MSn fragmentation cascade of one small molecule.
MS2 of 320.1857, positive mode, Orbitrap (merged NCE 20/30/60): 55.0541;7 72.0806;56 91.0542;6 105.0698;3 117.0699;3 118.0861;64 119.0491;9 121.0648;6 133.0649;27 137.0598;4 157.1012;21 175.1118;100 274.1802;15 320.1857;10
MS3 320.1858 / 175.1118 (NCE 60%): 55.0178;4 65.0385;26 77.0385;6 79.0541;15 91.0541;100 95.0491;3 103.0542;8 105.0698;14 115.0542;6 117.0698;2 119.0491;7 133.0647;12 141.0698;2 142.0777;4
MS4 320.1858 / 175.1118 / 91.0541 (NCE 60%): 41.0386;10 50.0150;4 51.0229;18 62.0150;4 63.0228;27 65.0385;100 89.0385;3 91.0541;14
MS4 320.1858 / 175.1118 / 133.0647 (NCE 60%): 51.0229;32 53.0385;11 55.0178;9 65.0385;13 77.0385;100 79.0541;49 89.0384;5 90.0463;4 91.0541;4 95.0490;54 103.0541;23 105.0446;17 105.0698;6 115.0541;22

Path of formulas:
C18H26NO4+, minus C6H11NO3 gives C12H15O+, minus C5H8O gives C7H7+
C18H26NO4+, minus C6H11NO3 gives C12H15O+, minus C3H6 gives C9H9O+
ADDUCT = [M+H]+
FORMULA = C18H25NO4
CLASS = Carboxylic acids and derivatives
SMILES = CC(C)C(NC(=O)Cc1ccc2c(c1)CCC(C)(C)O2)C(=O)O
